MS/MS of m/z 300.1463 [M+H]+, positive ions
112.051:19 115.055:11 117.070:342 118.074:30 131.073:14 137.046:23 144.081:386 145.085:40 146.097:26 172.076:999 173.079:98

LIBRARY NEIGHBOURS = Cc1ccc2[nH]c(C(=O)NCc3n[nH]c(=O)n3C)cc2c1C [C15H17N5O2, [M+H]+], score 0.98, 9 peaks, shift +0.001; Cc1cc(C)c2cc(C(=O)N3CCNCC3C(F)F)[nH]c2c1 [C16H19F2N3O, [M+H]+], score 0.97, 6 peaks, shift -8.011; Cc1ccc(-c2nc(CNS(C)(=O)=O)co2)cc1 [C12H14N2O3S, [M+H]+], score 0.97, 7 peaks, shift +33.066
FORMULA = C15H17N5O2
FRAGMENTS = 172.076 C11H10NO+, 144.081 C10H10N+
SMILES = Cc1ccc2[nH]c(C(=O)NCc3nnc(CO)[nH]3)cc2c1C
INSTRUMENT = Bruker timsTOF Pro 2
COLLISION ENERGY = 40 eV
CCS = 180.7
